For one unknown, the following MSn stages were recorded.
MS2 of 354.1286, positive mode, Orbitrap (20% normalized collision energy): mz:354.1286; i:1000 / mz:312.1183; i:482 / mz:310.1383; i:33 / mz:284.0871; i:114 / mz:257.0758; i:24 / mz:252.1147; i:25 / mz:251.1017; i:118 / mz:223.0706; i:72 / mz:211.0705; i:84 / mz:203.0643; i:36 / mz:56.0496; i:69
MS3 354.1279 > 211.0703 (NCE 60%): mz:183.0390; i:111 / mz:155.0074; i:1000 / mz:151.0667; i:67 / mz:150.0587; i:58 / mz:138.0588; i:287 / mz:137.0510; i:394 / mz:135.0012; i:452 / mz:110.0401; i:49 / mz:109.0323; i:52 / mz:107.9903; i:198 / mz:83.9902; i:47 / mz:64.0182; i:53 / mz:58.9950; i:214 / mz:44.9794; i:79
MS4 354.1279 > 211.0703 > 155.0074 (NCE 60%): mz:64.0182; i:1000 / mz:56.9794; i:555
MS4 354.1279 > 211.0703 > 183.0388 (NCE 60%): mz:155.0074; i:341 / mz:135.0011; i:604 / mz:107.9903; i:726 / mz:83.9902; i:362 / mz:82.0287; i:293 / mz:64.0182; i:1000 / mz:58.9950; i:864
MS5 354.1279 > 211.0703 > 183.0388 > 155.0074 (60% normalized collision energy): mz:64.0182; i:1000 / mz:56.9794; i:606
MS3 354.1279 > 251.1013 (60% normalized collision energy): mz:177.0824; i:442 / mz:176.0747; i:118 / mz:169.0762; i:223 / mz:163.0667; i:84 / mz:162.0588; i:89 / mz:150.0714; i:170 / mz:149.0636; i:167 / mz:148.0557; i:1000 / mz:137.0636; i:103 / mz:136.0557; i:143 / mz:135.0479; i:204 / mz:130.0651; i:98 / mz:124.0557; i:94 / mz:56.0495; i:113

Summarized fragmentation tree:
C16H21FN3O3S+ -(C6H9NO3)-> C10H12FN2S+ -(C4H8)-> C6H4FN2S+
C16H21FN3O3S+ -(C6H9NO3)-> C10H12FN2S+ -(C2H4)-> C8H8FN2S+ -(C2H4)-> C6H4FN2S+
C16H21FN3O3S+ -(C3H5NO3)-> C13H16FN2S+
Question: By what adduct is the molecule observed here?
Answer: [M+H]+
Question: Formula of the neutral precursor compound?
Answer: C16H20FN3O3S
Question: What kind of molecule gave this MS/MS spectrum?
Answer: Thiazinanes / Thiomorpholines
Question: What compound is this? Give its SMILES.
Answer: CC(=O)NCC1CN(c2ccc(N3CCSCC3)c(F)c2)C(=O)O1
Question: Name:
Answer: Sutezolid
